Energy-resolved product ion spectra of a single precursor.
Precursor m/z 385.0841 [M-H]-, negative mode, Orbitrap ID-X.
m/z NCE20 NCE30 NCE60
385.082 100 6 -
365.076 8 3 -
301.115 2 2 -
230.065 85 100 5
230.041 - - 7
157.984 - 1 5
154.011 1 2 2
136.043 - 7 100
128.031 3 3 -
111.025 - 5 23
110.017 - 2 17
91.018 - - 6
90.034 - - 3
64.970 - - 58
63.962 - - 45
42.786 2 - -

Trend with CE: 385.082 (C17H16F3N2O3S-) dominant early, 136.043 (C4H10NO2S-) dominant late.
FRAGMENTS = 136.043 C4H10NO2S-, 64.970 HO2S-, 63.962 O2S-
FORMULA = C17H17F3N2O3S
SMILES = C(=O)(Nc1ccc(F)c(F)c1)c1cc(S(=O)(=O)NC(C)CC)ccc1F
